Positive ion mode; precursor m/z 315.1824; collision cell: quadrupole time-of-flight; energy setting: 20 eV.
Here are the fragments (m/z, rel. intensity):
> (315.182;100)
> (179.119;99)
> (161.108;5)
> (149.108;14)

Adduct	[M+H]+
Neutral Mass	314.1743
Candidate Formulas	C9H24ClFN8O (+1.8 ppm), C15H27N2O3P (-2.6 ppm), C17H22N4O2 (+2.7 ppm), C10H27FN6S2 (+9.1 ppm); 27 CHNOPSFCl formulas within 10 ppm
Formula	C17H22N4O2
Rdbe	9
Groups	amide; pyridine; imidazole
Smiles	c1cc(C)nc(C(=O)NC(c2nccn2C)C2CCOCC2)c1
